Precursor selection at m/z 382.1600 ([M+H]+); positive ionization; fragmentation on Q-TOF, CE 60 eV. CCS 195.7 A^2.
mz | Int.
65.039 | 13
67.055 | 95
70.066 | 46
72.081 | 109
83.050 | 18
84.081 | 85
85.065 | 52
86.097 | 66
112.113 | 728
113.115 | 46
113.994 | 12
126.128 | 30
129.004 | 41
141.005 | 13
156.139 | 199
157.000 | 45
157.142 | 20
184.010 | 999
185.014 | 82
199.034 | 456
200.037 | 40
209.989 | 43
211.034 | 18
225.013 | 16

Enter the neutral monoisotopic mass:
381.1522
Ion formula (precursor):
C18H25FN3O3S+
Which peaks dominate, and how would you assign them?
199.034 C8H8FN2OS+, 184.010 C7H5FN2OS+, 156.139 C9H18NO+, 112.113 C7H14N+, 86.097 C5H12N+, 84.081 C5H10N+, 72.081 C4H10N+, 67.055 C5H7+
Which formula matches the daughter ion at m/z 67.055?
C5H7+
Which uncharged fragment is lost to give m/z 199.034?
C10H17NO2
Any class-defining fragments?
72.081 = valine immonium
Provide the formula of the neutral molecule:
C18H24FN3O3S
What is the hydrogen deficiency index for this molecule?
8
Groups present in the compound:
amide, methoxy, secondary amine, benzene ring, thiazole, aryl fluoride
What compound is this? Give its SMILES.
CC(C)C(NC1CCOCC1)C(=O)Nc1nc2c(OC)cc(F)cc2s1
